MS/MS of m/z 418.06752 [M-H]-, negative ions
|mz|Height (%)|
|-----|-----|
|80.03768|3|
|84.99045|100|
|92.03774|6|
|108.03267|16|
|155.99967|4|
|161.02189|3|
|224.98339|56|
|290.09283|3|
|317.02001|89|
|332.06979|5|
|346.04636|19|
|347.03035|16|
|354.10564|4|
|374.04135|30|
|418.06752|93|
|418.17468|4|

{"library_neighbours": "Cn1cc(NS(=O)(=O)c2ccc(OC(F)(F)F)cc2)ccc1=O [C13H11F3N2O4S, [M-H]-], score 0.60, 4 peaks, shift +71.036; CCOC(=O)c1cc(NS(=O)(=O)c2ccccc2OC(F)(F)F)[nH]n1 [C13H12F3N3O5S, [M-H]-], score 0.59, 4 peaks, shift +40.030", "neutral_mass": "419.0763", "candidate_formulas": "C20H16F3N3S2 (+2.4 ppm), C12H15F2N9O2S2 (-2.4 ppm), C16H16F3N3O5S (-3.5 ppm), C15H18ClN3O9 (+3.9 ppm), C16H17Cl2F2N5O2 (+4.9 ppm); 120 CHNOPSFCl formulas within 5 ppm", "formula": "C16H16F3N3O5S", "groups": "amide, sulfone, alcohol, benzene ring, pyridine, trifluoromethyl", "smiles": "CC(O)CNC(=O)c1ncc(S(=O)(=O)c2ccc(OC(F)(F)F)cc2)cc1N", "instrument": "Orbitrap ID-X, MSn scans merged into one pseudo-MS2", "collision_energy": "NCE 20/30/40/60 merged"}
